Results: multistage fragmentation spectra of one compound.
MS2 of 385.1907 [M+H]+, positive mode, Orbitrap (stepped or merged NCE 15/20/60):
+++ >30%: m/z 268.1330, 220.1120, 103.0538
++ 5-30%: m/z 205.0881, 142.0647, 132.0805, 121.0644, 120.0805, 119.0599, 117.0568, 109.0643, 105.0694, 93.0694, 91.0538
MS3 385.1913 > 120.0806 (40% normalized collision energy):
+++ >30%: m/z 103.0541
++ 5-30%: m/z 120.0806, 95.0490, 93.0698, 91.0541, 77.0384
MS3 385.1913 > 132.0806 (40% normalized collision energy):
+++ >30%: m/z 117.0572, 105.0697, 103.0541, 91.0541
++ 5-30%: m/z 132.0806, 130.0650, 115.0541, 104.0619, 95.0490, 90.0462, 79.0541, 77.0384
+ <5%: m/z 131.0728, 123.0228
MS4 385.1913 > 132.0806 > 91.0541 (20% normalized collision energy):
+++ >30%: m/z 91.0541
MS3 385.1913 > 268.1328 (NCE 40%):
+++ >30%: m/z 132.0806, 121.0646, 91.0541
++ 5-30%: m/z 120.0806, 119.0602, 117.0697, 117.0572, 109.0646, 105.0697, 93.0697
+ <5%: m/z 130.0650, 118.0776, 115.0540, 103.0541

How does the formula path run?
C25H25N2O2+ -(C17H15NO2)-> C8H10N+
C25H25N2O2+ -(C16H15NO2)-> C9H10N+ -(C2H3N)-> C7H7+
C25H25N2O2+ -(C8H7N)-> C17H18NO2+
{"formula": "C25H24N2O2", "smiles": "Cc1cccc(OCC(=O)NCC(c2ccccc2)c2c[nH]c3ccccc23)c1"}
